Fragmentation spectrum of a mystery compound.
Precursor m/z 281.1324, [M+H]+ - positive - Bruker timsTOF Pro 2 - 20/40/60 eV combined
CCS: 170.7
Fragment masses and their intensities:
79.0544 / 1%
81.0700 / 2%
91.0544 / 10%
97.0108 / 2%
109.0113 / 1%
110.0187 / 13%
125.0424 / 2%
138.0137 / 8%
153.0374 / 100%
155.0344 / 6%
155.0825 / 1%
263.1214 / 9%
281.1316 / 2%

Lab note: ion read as [M+H]+, so M = 281.1324 - 1.0073 = 280.1251 Da.
10 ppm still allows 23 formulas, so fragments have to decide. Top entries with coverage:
C7H20N8S2 -0.4 ppm, 14%
C14H20N2O2S +2.1 ppm, 96%
C9H21ClN6S +5.1 ppm, 82%
C16H21ClO2 +7.6 ppm, 15%
C7H17FN8OS +7.6 ppm, 96%
Coverage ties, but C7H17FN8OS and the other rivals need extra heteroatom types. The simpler C14H20N2O2S is right (+2.1 ppm; RDBE 6).
Explaining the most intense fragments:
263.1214 C14H19N2OS+, loss of water (H2O)
153.0374 C8H9OS+, loss of C6H12N2O
138.0137 C7H6OS+, loss of C7H15N2O
110.0187 C6H6S+, loss of C8H15N2O2
Substructure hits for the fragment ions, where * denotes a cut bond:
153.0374 *C(=O)c1cc(C)c(CC)s1
Confirmed: CCc1sc(C(=O)NC2CCNC(=O)CC2)cc1C (C14H20N2O2S).
